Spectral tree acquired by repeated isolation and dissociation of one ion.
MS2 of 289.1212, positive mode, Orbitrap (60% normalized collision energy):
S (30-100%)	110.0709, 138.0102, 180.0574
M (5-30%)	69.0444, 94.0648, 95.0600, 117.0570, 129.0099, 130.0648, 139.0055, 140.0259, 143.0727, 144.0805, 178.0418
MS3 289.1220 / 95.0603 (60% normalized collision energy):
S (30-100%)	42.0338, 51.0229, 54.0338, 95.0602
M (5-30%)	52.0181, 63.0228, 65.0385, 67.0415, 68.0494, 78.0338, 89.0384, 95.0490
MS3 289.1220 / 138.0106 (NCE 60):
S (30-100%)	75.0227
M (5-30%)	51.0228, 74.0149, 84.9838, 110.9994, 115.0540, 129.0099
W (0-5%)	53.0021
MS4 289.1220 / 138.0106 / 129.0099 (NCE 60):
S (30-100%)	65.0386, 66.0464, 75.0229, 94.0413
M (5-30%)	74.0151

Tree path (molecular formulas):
C15H18ClN4+, minus C10H11ClN2 gives C5H7N2+
C15H18ClN4+, minus C8H13N3 gives C7H5ClN+
Which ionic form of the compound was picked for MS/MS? [M+H]+
What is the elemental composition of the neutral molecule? C15H17ClN4
Compound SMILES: n1c(NC2CCN(c3ccc(Cl)cc3)C2)ccnc1C
